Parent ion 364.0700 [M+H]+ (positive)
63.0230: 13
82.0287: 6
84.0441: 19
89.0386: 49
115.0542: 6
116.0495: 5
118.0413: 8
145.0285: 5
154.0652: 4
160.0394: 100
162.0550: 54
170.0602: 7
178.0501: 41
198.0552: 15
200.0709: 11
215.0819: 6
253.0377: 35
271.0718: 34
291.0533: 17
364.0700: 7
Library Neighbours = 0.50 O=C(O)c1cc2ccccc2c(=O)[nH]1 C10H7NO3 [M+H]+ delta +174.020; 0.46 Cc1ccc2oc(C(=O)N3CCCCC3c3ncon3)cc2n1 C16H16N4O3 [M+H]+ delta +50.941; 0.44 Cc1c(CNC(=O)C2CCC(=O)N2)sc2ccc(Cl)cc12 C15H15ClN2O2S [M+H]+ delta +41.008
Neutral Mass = 363.0622
Candidate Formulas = C12H15FN3O7P (-1.2 ppm), C16H14ClN3O5 (+1.4 ppm), C10H15F2NO11 (+3.9 ppm), C14H10F5N3O3 (-4.2 ppm), C10H15ClN7O4P (+4.3 ppm); 61 CHNOPSFCl formulas within 5 ppm
Formula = C16H14ClN3O5
Fragments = 271.0718 C14H11N2O4+; 253.0377 C11H10ClN2O3+; 162.0550 C9H8NO2+; 160.0394 C9H6NO2+; 89.0386 C7H5+
Groups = amide; imide; benzene ring
Name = TNF-alpha-IN-1
Smiles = O=C(CCl)NCc1cccc2c1C(=O)N(C1CCC(=O)NC1=O)C2=O
Instrument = Orbitrap ID-X, MSn scans merged into one pseudo-MS2
Collision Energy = merged NCE 20/30/40/60
